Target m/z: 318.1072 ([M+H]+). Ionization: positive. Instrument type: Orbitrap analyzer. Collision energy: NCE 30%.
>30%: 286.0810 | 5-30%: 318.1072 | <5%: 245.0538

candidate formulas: C16H16FN3OS (+0.4 ppm), C12H19ClF3NO3 (-2.0 ppm), C9H20ClN3O7 (+3.0 ppm), C13H17F2N3O2S (-3.3 ppm); 23 CHNOPSFCl formulas within 5 ppm
formula: C16H16FN3OS
smiles: COC(C)(CNc1nc2cnccc2s1)c1ccccc1F
